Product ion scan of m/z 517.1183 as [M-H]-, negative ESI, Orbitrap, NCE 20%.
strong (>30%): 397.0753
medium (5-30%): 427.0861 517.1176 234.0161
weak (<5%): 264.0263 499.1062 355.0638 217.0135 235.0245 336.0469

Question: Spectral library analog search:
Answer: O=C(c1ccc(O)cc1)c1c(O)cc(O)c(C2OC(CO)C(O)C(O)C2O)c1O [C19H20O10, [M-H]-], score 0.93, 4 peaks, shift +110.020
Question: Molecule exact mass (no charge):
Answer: 518.1272
Question: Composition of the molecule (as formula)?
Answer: C21H26O15
Question: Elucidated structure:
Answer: O=c1ccc2c(O)c(C3OC(CO)C(O)C(O)C3O)c(O)c(OC3OC(CO)C(O)C(O)C3O)c2o1
